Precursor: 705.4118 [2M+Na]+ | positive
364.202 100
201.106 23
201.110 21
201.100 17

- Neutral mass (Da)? 341.2103
- What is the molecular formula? C20H27N3O2
- What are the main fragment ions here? 201.100 C10H14N2NaO+
- What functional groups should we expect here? amide; methoxy; benzene ring; imidazole
- Structure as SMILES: COc1ccc(C(NC(=O)C2CCCCCC2)c2nccn2C)cc1
- Instrument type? Bruker timsTOF Pro 2
- CE: 60 eV
- Collision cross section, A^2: 278.5
